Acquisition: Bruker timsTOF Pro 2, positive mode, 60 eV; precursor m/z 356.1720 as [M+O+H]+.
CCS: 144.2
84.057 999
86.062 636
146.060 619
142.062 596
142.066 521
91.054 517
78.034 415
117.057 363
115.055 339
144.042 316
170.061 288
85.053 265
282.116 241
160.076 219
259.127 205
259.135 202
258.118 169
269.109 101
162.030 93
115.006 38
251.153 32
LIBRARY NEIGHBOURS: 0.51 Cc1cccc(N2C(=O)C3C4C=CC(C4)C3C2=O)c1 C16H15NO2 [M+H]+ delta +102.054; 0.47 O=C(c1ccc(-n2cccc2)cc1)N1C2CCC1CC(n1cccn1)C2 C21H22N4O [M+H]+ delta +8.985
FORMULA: C18H21N5O2
FRAGMENTS: 142.066 C10H8N+, 86.062 C4H8NO+, 84.057 C3H6N3+
RDBE: 11
SMILES: Cc1cccc2[nH]cc(CC(=O)N3CCOCC3c3ncnn3C)c12
NAME: 1-[3-(1-methyl-1H-1,2,4-triazol-5-yl)morpholin-4-yl]-2-(4-methyl-1H-indol-3-yl)ethan-1-one
